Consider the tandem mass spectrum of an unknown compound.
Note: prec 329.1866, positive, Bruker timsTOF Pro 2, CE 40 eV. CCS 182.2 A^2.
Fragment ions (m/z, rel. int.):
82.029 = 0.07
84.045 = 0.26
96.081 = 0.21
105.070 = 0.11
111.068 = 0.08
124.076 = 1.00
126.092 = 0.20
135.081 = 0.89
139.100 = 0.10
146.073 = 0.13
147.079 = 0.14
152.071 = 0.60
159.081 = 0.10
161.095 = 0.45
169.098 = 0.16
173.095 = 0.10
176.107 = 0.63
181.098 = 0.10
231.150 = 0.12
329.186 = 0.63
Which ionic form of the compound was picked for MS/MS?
[M+H]+
Looking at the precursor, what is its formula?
C19H25N2O3+
Formula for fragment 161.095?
C11H13O+
Which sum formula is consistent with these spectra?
C19H24N2O3
Does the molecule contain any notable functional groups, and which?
amide; methoxy; benzene ring
Identify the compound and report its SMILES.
COc1ccc2c(c1)CCCN(C(=O)c1oc(C(C)C)nc1C)C2
So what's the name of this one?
7-methoxy-2-[4-methyl-2-(propan-2-yl)-1,3-oxazole-5-carbonyl]-2,3,4,5-tetrahydro-1H-2-benzazepine
